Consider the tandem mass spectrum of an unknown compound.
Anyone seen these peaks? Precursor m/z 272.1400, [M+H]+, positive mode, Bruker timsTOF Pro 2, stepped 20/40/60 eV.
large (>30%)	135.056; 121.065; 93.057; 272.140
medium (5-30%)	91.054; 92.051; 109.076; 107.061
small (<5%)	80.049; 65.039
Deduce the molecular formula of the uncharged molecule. C15H17N3O2
Elucidated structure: COc1ccccc1CNC(=O)NCc1cccnc1
